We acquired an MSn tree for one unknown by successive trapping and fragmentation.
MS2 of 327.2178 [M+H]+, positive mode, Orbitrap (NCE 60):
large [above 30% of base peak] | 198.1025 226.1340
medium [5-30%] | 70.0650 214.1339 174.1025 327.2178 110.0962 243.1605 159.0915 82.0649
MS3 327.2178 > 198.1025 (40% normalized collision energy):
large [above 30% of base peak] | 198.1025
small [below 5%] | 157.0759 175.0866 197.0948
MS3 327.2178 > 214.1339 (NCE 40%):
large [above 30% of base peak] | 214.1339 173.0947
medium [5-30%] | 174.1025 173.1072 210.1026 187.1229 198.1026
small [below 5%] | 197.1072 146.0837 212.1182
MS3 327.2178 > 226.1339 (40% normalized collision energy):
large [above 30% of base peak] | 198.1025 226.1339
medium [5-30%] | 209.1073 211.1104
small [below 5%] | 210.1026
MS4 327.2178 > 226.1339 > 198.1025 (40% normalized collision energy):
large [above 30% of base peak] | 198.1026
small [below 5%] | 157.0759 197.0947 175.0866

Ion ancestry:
C19H27N4O+ -(C7H15NO)-> C12H12N3+
C19H27N4O+ -(C6H11NO)-> C13H16N3+
C19H27N4O+ -(C5H11NO)-> C14H16N3+ -(C2H4)-> C12H12N3+
1. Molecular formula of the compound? C19H26N4O
2. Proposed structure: Cc1cc(C)c2ccc(NC3CCN(C4CCOCC4)C3)nc2n1
3. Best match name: 5,7-dimethyl-N-[1-(oxan-4-yl)pyrrolidin-3-yl]-1,8-naphthyridin-2-amine
